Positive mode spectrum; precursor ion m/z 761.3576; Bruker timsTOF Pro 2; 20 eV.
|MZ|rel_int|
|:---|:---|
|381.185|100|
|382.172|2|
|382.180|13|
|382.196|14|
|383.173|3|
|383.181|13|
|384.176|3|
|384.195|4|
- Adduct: [2M+H]+
- What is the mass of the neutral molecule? 380.1770
- Assigned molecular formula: C19H28N2O4S
- IHD? 7
